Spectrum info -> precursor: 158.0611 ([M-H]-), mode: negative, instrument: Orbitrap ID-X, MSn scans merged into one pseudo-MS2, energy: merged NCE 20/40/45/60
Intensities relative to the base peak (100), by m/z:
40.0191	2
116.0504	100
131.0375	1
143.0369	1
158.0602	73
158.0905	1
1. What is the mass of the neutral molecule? 159.0684
2. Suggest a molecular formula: C10H9NO
3. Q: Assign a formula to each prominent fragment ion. 116.0504 C8H6N-
4. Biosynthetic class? Alkaloids; Tryptophan alkaloids
5. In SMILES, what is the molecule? O=C(C)c1c[nH]c2ccccc12
6. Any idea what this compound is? 3-Acetylindole
7. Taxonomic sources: Strychnos cathayensis
